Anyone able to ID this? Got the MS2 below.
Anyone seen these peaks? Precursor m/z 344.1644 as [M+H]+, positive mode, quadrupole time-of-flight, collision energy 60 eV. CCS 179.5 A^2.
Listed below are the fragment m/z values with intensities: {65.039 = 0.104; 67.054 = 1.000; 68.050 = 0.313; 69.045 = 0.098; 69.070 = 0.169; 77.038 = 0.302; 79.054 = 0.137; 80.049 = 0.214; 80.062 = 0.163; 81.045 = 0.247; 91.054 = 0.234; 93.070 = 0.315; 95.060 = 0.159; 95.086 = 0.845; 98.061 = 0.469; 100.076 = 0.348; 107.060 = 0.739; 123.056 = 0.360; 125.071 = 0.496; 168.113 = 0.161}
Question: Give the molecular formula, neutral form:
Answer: C15H25N3O4S
Question: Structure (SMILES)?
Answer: CC1CC(CS(=O)(=O)N2CCOC(Cn3cccn3)C2)CCO1
